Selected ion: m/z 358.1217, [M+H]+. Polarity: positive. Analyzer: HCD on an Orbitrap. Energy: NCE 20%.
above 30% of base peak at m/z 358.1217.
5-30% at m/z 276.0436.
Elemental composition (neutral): C18H19N3O3S. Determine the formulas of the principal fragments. 276.0436 C12H10N3O3S+. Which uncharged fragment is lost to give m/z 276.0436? C6H10. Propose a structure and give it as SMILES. c1cc2oc(=O)c(-c3nnc(NC4CCCCC4)s3)cc2cc1OC.
